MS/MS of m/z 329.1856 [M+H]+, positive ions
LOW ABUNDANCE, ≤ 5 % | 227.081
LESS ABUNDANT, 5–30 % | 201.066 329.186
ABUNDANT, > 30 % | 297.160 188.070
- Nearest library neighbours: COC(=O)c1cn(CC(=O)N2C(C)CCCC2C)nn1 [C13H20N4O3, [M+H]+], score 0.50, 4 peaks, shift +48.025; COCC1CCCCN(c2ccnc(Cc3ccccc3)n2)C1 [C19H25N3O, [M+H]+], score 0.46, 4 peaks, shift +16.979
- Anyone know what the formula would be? C19H24N2O3
- MS2 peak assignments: 297.160 C18H21N2O2+, 201.066 C11H9N2O2+, 188.070 C11H10NO2+
- Determine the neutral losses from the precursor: CH4O (methanol) to 297.160
- Predicted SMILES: COC(=O)c1cn(CC(=O)N2C(C)CCCC2C)c2ccccc12
- MS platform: Orbitrap ID-X
- Which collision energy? NCE 20%
